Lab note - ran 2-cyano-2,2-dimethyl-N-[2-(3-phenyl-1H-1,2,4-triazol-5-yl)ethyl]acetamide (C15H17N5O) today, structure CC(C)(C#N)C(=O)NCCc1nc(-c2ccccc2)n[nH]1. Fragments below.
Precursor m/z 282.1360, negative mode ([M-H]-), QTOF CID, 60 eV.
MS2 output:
strong (>30%): 115.0441 116.0500 158.0720 [C9H8N3-]
medium (5-30%): 170.0716 [C10H8N3-]
Ion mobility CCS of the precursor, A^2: 172.5
